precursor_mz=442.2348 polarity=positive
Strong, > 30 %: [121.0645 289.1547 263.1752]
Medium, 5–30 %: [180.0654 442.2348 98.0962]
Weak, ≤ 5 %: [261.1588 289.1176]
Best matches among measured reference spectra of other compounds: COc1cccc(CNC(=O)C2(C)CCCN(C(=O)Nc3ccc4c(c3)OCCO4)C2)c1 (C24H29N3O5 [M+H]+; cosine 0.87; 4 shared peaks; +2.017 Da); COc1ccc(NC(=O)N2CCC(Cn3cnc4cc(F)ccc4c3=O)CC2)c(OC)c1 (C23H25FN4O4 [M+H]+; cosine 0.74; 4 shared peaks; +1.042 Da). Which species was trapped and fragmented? [M+H]+. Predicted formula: C24H31N3O5. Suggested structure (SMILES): COc1cccc(CNC(=O)C2(C)CCCN(C(=O)Nc3cc(OC)cc(OC)c3)C2)c1. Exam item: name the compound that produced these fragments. N1-(3,5-DIMETHOXYPHENYL)-N3-[(3-METHOXYPHENYL)METHYL]-3-METHYLPIPERIDINE-1,3-DICARBOXAMIDE. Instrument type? Orbitrap ID-X. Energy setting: NCE 20.
